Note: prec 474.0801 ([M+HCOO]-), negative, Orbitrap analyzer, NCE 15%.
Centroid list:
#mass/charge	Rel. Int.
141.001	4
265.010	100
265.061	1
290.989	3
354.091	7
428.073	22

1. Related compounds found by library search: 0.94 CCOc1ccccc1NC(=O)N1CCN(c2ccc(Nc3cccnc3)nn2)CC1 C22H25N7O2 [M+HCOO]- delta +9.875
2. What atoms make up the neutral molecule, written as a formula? C20H19N3O4S2
3. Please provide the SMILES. CCOc1ccc(NC(=O)CSc2ccc(S(=O)(=O)c3ccccc3)nn2)cc1
4. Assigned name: 2-{[6-(BENZENESULFONYL)PYRIDAZIN-3-YL]SULFANYL}-N-(4-ETHOXYPHENYL)ACETAMIDE
